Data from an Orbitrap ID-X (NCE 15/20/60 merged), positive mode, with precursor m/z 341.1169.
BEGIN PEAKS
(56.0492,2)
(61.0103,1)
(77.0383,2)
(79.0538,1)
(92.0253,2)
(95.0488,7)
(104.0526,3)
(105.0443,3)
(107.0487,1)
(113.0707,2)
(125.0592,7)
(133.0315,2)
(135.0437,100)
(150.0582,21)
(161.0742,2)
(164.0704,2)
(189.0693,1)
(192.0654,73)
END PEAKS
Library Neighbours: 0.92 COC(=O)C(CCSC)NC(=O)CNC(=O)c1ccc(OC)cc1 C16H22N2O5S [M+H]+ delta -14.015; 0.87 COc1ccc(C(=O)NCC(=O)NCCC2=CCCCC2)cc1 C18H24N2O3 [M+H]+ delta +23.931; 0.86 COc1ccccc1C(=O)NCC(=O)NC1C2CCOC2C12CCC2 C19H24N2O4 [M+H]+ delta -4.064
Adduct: [M+H]+
Formula: C15H20N2O5S
Fragments: 192.0654 C10H10NO3+, 150.0582 C5H12NO2S+, 135.0437 C8H7O2+, 95.0488 C6H7O+
Diagnostic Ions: 135.0437 = methylenedioxybenzyl or methoxybenzoyl
Smiles: COc1ccc(C(=O)NCC(=O)NC(CCSC)C(=O)O)cc1
